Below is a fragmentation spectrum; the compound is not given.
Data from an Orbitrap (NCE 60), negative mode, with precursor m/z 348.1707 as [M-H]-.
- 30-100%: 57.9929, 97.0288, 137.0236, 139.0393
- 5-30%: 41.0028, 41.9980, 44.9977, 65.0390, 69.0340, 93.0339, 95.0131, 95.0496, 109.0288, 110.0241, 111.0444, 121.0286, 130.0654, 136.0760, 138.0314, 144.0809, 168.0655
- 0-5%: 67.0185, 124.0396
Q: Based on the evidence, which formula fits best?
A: C21H23N3O2
Q: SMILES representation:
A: Cc1[nH]c2ccccc2c1CCNCc1ccc(C=CC(=O)NO)cc1
Q: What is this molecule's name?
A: Panobinostat
